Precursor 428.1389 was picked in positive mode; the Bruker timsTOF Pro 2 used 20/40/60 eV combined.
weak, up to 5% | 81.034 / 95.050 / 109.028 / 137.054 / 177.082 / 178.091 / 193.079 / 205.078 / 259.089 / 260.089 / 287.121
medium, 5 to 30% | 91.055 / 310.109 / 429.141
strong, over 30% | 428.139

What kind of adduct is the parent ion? [M+Na]+
Neutral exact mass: 405.1489
Best-matching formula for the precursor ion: C23H20FN3NaO3+
Propose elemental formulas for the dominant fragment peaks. 310.109 C16H16FN2NaO2+; 205.078 C11H10FN2O+; 178.091 C10H11FN2+; 177.082 C10H10FN2+; 109.028 C6H5O2+
Which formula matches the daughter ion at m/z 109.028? C6H5O2+
Loss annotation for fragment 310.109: C7H4NO
So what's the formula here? C23H20FN3O3
Double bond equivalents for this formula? 15
Functional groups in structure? amide; aniline nitrogen; nitrile; benzene ring; furan; aryl fluoride
Putative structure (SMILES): CN1CCCN(C(=O)c2ccc(COc3ccccc3C#N)o2)c2cc(F)ccc21
